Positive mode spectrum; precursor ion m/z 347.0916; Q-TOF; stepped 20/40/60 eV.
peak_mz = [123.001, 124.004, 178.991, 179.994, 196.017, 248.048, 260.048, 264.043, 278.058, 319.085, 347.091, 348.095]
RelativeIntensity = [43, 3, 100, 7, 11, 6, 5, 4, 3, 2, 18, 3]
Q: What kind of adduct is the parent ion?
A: [M+H]+
Q: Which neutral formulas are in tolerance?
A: C16H15ClN4O3 (+3.0 ppm), C15H23O3PS2 (+4.9 ppm), C14H11FN6O4 (+5.0 ppm), C15H19ClO7 (+6.9 ppm), C10H15F4N4O3P (+7.3 ppm); 111 CHNOPSFCl formulas within 10 ppm
Q: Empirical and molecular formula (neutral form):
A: C16H15ClN4O3
Q: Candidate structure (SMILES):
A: O=C(c1cc2cc(Cl)ccc2o1)N1CCC(O)(Cn2ccnn2)C1
